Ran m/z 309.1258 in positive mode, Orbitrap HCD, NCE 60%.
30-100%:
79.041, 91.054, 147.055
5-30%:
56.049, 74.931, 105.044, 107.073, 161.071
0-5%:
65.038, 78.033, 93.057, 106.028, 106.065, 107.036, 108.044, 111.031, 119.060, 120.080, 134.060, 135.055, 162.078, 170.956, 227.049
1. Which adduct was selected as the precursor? [M+H]+
2. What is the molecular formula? C15H20N2O3S
3. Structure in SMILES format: O=C(c1cccnc1)N1CC(S(=O)(=O)C2CCCCC2)C1
